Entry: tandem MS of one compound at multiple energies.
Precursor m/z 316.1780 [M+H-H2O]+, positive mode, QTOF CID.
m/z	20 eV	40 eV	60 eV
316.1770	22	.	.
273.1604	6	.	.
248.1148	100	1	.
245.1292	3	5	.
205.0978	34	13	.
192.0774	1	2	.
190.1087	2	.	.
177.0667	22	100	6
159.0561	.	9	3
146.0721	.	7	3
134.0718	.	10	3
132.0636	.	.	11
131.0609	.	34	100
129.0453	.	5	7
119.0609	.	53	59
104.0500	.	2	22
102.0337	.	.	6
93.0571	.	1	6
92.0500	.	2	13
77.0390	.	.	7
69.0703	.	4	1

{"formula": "C16H23N5O3", "smiles": "Cc1cc(C(=O)NC2CCN(CC(=O)N(C)CCC#N)CC2)on1"}
